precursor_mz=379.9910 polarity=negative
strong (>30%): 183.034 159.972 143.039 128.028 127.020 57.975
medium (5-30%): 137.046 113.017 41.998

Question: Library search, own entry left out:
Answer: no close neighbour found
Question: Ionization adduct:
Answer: [M+Cl]-
Question: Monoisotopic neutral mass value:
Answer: 345.0218
Question: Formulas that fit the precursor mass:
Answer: C11H13ClN5O2PS (0.0 ppm), C12H13Cl2N5OS (-0.5 ppm), C18H7N3O3S (+2.3 ppm), C21H3F4N (+4.2 ppm), C13H14Cl2N3O2P (+4.4 ppm); 53 CHNOPSFCl formulas within 5 ppm
Question: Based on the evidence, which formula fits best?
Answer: C12H13Cl2N5OS
Question: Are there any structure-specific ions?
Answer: 41.998 = cyanate
Question: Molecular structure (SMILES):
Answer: CCc1nnc(SCC(=O)Nc2cc(Cl)cc(Cl)c2)n1N
Question: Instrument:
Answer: Orbitrap ID-X
Question: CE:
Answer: NCE 60%
